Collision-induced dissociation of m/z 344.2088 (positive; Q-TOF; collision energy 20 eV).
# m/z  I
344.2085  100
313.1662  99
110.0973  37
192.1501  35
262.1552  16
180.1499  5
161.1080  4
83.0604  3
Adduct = [M+H]+
Neutral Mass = 343.2008
Formula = C18H25N5O2
Fragments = 313.1662 C17H21N4O2+; 262.1552 C14H20N3O2+; 192.1501 C11H18N3+; 180.1499 C10H18N3+; 161.1080 C10H13N2+; 110.0973 C7H12N+
Neutral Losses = CH5N (methylamine) to 313.1662
Rdbe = 9
Groups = amide, tertiary amine, piperidine, pyrazole
Smiles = CN1CCCC(CNC(=O)c2cc(C3CC3)no2)C1c1ccnn1C
